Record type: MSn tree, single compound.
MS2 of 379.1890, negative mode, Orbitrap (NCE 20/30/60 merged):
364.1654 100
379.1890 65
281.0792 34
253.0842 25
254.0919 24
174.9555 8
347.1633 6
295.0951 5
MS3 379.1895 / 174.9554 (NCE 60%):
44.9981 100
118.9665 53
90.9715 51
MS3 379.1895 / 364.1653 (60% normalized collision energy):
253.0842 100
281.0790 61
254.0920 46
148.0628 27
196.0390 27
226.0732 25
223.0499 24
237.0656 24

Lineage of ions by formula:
C20H23N6O2-, minus CH3 gives C19H20N6O2-
Question: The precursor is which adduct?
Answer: [M-H]-
Question: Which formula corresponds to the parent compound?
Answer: C20H24N6O2
Question: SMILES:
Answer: COc1ccc(Nc2ncnc3c2cnn3C)cc1NC(=O)C1CCCCC1
